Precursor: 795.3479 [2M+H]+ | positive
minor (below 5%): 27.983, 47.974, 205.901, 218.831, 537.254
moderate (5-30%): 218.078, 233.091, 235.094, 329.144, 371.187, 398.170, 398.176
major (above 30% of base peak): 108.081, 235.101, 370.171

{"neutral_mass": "397.1685", "formula": "C19H23N7OS", "fragments": "398.176 C19H24N7OS+, 235.101 C11H15N4S+, 108.081 C7H10N+", "smiles": "Cc1cc2c(N3CCN(C(=O)C4CCc5nnn(C)c5C4)CC3)ncnc2s1", "instrument": "Bruker timsTOF Pro 2", "collision_energy": "60 eV", "ccs": "268.4"}
